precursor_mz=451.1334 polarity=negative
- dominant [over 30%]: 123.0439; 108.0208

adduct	[M+HCOO]-
formula	C23H22N2O3S
smiles	COc1ccccc1OCC(=O)N(C)C(c1cccs1)c1c[nH]c2ccccc12
instrument	Orbitrap ID-X
collision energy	NCE 60%
